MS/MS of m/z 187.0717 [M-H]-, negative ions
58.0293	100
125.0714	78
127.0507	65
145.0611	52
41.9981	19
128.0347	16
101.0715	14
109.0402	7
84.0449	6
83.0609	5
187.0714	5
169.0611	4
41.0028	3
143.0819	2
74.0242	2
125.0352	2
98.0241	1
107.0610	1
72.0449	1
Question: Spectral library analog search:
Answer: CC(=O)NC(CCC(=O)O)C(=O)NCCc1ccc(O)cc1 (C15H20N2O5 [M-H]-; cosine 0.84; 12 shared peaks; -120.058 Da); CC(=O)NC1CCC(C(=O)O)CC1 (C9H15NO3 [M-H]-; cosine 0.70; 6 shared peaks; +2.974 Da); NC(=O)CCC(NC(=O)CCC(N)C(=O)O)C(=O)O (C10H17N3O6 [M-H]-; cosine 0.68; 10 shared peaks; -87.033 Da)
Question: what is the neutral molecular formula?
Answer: C7H12N2O4
Question: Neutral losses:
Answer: C2H2O (ketene) to 145.0611, C5H7NO3 (pyroglutamic acid) to 58.0293
Question: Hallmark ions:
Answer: 41.9981 = cyanate
Question: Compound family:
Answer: Organic acids and derivatives > Carboxylic acids and derivatives > Amino acids, peptides, and analogues
Question: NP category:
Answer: Amino acids and Peptides; Small peptides; Dipeptides
Question: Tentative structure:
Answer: CC(=O)NC(CCC(N)=O)C(=O)O
Question: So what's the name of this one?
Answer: N-Acetyl-L-glutamine
Question: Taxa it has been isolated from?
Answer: Caenorhabditis elegans
Question: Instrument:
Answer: Orbitrap ID-X
Question: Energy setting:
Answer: NCE 30%
